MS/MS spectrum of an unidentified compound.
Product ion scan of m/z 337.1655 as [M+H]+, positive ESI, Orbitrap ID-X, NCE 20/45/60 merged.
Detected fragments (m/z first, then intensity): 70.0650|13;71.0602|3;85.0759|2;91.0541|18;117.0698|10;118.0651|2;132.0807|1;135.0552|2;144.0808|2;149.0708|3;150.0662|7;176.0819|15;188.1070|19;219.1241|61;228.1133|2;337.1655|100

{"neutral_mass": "336.1586", "precursor_ion": "C19H21N4O2+", "fragments": "219.1241 C11H15N4O+, 188.1070 C12H14NO+, 91.0541 C7H7+", "diagnostic_ions": "91.0541 = benzyl/tropylium", "formula": "C19H20N4O2", "rdbe": "12", "groups": "amide; aniline nitrogen; benzene ring; pyridine; piperazine", "smiles": "Cc1ccc2oc(N3CCN(C(=O)Cc4ccccc4)CC3)nc2n1"}
